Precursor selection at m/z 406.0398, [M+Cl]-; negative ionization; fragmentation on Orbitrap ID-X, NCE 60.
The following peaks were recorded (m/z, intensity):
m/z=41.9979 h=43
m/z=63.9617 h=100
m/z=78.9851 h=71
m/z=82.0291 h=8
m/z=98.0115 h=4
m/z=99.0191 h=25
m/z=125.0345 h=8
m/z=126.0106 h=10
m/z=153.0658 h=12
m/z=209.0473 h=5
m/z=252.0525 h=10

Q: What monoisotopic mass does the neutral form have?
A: 371.0707
Q: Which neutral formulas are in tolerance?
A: C15H18ClN3O4S (-0.7 ppm), C23H14ClNO2 (-2.4 ppm), C16H19ClNO5P (+3.9 ppm), C10H13ClF3N7O3 (-4.4 ppm); 75 CHNOPSFCl formulas within 5 ppm
Q: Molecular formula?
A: C15H18ClN3O4S
Q: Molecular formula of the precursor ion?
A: C15H18Cl2N3O4S-
Q: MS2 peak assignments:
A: 41.9979 CNO-
Q: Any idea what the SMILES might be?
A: O=C(CN1CCN(c2cccc(Cl)c2)C1=O)NC1CCS(=O)(=O)C1
